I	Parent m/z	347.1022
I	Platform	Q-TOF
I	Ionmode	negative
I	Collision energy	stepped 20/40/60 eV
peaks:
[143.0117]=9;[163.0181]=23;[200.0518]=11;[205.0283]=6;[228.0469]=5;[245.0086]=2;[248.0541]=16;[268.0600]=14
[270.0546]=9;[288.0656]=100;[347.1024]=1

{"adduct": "[M-H]-", "candidate_formulas": "C15H16F4N2O3 (-0.7 ppm), C14H21ClF4O3 (-5.9 ppm), C14H24Cl2F2O3 (+7.0 ppm), C17H21N2O2PS (+9.6 ppm); 98 CHNOPSFCl formulas within 10 ppm", "formula": "C15H16F4N2O3", "fragments": "288.0656 C13H10F4NO2-, 270.0546 C13H8F4NO-, 200.0518 C12H7FNO-, 163.0181 C7H3F4-, 143.0117 C7H2F3-", "name": "2-{1-[3-fluoro-5-(trifluoromethyl)benzoyl]-3-hydroxypiperidin-3-yl}acetamide", "smiles": "NC(=O)CC1(O)CCCN(C(=O)c2cc(F)cc(C(F)(F)F)c2)C1"}
